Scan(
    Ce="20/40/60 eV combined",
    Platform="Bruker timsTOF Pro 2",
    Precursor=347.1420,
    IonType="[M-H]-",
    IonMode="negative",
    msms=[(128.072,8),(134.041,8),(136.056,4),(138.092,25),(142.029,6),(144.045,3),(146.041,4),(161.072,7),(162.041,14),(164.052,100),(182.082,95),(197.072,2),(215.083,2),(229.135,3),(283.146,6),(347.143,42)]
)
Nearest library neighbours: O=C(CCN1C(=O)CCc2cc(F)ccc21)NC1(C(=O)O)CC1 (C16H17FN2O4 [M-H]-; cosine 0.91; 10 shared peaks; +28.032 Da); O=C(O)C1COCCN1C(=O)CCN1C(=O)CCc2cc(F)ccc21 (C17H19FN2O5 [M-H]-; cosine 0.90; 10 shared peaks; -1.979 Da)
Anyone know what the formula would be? C18H21FN2O4
What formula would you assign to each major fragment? 182.082 C9H12NO3-; 164.052 C9H7FNO-; 138.092 C8H12NO-; 134.041 C8H5FN-; 128.072 C6H10NO2-
Proposed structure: O=C(O)C1CCCN(C(=O)CCN2C(=O)CCc3cc(F)ccc32)C1
